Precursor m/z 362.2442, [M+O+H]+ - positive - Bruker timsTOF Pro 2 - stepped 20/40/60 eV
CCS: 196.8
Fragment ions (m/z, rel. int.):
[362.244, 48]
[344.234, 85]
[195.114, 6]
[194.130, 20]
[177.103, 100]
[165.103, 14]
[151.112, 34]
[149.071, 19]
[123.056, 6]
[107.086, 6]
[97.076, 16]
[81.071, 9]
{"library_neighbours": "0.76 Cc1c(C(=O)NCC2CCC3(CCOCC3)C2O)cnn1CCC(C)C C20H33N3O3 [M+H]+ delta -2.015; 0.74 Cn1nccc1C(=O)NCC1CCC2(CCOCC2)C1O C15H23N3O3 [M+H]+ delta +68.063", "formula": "C20H31N3O2", "precursor_ion": "C20H32N3O3+", "groups": "amide, imidazole", "smiles": "O=C(C=C1CCC(C)(C)CC1)NCC1CCOC1c1nccn1CC"}
